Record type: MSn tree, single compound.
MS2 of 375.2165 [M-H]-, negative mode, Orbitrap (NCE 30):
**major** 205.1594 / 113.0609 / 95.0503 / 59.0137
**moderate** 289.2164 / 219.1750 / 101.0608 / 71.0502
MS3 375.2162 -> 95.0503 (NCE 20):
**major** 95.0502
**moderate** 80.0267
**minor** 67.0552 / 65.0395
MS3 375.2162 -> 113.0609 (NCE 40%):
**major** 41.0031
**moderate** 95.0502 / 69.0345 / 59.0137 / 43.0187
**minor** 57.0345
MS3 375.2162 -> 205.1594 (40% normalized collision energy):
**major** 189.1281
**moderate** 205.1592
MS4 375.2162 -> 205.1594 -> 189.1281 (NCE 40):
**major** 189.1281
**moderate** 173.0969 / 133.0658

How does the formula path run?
C22H31O5- -(C16H24O4)-> C6H7O-
C22H31O5- -(C16H22O3)-> C6H9O2-
C22H31O5- -(C8H10O4)-> C14H21O- -(CH4)-> C13H17O-
Formula:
C22H32O5
How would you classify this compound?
Lipids and lipid-like molecules > Prenol lipids > Diterpenoids
From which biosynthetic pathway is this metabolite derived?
Terpenoids / Diterpenoids
Please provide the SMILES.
CC(=O)OCC(=CC(=O)O)CCC1C(C)=CC(=O)C2C(C)(C)CCCC12C
Assigned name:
16-Acetoxy-6-oxo-7,13-labdadien-15-oic acid
Organism(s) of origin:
Acritopappus confertus
